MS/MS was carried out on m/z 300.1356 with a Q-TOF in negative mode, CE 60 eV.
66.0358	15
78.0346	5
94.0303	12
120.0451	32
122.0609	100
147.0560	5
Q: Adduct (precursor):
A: [M-H]-
Q: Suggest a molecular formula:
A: C16H19N3O3
Q: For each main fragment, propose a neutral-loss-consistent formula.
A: 122.0609 C7H8NO-, 120.0451 C7H6NO-, 66.0358 C4H4N-
Q: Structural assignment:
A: Cc1cc(C)c(C(=O)NCc2noc3c2CCCC3)c(=O)[nH]1
